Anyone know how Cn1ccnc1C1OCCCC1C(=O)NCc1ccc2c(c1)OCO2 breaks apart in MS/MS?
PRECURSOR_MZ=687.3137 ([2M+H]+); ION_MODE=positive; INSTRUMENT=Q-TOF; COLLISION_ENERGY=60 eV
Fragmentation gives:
dominant [above 30% of base peak]: [135.0445 [C8H7O2+], 167.1187 [C9H15N2O+], 193.0973 [C10H13N2O2+], 344.1604 [C18H22N3O4+]]
minor [below 5%]: [108.0686 [C6H8N2+], 165.1022 [C9H13N2O+]]
Ion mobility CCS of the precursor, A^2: 236.5
